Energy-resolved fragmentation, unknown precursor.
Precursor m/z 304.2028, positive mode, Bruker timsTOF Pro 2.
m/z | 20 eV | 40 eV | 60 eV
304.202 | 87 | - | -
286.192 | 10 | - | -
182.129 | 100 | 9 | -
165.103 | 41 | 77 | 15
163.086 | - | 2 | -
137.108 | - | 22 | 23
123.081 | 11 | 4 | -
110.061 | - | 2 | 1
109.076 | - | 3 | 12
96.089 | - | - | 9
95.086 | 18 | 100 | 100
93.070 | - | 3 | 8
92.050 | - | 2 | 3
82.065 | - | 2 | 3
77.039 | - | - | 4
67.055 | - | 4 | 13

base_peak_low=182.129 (C9H16N3O+); base_peak_high=95.086 (C7H11+)
Which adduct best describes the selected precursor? [M+H]+
Assign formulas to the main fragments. 286.192 C17H24N3O+, 182.129 C9H16N3O+, 165.103 C9H13N2O+, 137.108 C8H13N2+, 123.081 C8H11O+, 109.076 C6H9N2+, 95.086 C7H11+, 67.055 C5H7+
Suggest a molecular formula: C17H25N3O2
Putative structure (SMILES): CCc1n[nH]c(=O)c(CNC(=O)C2CC3CCC2C3)c1CC
